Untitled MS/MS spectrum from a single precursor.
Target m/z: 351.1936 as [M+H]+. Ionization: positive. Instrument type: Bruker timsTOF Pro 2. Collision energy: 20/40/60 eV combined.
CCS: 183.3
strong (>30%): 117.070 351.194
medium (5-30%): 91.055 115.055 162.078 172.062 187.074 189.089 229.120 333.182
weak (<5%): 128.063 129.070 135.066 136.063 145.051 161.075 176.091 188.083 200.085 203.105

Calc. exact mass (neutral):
350.1855
Formula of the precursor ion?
C19H23N6O+
Label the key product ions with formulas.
333.182 C19H21N6+; 229.120 C11H13N6+; 189.089 C8H9N6+; 187.074 C8H7N6+; 172.062 C8H6N5+; 117.070 C9H9+; 115.055 C9H7+; 91.055 C7H7+
Which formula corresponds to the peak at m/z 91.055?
C7H7+
Identify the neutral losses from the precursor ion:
H2O (water) to 333.182
What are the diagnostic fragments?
91.055 = benzyl/tropylium
What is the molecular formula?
C19H22N6O
What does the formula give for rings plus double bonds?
12
Present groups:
alcohol, aniline nitrogen, benzene ring, piperidine, pyrazole, pyrimidine
Connectivity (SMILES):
Nc1c(N2CCC(c3ccccc3)C(CO)C2)ncnc1-n1cccn1
